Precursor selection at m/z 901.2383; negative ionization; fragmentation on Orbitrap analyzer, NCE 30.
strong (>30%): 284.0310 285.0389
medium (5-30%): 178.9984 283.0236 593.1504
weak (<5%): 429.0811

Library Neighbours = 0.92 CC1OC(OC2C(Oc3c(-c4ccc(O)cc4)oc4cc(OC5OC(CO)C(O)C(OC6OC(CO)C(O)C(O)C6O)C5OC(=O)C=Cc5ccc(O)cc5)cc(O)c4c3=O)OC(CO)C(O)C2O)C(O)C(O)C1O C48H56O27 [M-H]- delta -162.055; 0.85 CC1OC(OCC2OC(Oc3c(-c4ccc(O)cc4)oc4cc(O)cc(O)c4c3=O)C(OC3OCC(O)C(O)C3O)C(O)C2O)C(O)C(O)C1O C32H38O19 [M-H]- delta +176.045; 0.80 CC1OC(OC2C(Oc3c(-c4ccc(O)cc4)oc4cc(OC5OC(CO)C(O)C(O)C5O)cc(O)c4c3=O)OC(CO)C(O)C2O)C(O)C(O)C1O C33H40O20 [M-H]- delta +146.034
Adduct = [M-H]-
Neutral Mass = 902.2481
Formula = C42H46O22
Precursor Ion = C42H45O22-
Class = Flavonoids / Flavonoid glycosides
Smiles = CC1OC(OC2C(Oc3c(-c4ccc(O)cc4)oc4cc(OC5OC(CO)C(O)C(O)C5OC(=O)C=Cc5ccc(O)cc5)cc(O)c4c3=O)OC(CO)C(O)C2O)C(O)C(O)C1O
